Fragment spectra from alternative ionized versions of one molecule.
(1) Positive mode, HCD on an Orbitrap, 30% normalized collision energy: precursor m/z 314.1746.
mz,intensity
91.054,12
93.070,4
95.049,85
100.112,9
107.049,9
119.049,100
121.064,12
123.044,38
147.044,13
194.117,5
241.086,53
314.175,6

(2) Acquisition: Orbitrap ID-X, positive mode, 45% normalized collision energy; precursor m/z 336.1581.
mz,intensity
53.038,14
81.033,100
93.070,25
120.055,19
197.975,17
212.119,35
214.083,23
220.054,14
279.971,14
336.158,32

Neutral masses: 313.1673 from 314.1746 as [M+H]+; 313.1689 from 336.1581 as [M+Na]+.
Question: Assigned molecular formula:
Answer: C19H23NO3
Question: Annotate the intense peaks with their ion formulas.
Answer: from the [M+Na]+ precursor, 93.070 C7H9+, 81.033 C5H5O+, 53.038 C4H5+
Question: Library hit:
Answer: N,N-diethyl-2-(2-phenoxyethoxy)benzamide
Question: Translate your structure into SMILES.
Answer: CCN(CC)C(=O)c1ccccc1OCCOc1ccccc1
